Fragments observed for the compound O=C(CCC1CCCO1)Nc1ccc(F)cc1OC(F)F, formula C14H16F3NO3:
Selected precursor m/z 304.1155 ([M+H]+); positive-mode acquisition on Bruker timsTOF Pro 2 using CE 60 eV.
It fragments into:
	77.0392:0.15
	79.0551:0.55
	81.0341:0.10
	81.0708:0.46
	83.0300:0.10
	85.0291:0.52
	101.0205:0.29
	108.0251:1.00
	109.0651:0.04
	111.0247:0.12
	127.0756:0.04
	128.0313:0.43
	137.0272:0.07
	138.0353:0.29
	156.0262:0.51
	164.0157:0.05
Ion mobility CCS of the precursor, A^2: 163.3
